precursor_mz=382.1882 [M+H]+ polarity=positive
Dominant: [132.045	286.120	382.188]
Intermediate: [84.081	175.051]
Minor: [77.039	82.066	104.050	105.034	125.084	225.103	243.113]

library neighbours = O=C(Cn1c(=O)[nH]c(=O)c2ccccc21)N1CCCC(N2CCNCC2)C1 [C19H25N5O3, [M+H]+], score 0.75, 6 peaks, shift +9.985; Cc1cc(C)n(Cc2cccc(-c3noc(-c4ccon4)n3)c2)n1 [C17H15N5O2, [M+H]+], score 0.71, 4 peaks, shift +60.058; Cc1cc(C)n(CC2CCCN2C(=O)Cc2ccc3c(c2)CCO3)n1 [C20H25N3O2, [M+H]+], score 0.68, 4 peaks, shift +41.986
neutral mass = 381.1801
candidate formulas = C14H29Cl2N7O (-0.4 ppm), C20H23N5O3 (+2.2 ppm), C12H27N7O5S (+3.9 ppm); 60 CHNOPSFCl formulas within 10 ppm
formula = C20H23N5O3
fragments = 286.120 C15H16N3O3+, 175.051 C9H7N2O2+, 84.081 C5H10N+
smiles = CCc1nccn1CC1CCCN1C(=O)Cn1c(=O)[nH]c(=O)c2ccccc21
instrument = Bruker timsTOF Pro 2
collision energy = 20/40/60 eV combined
ccs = 186.7
